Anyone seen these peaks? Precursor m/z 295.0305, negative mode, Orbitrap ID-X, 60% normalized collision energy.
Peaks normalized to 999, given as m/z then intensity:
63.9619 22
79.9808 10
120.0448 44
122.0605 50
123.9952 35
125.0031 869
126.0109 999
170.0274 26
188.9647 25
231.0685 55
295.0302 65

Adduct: [M-H]-
Formula: C13H13ClN2O2S
Smiles: Cc1ccc(S(=O)(=O)Nc2ccc(Cl)cc2)cc1N
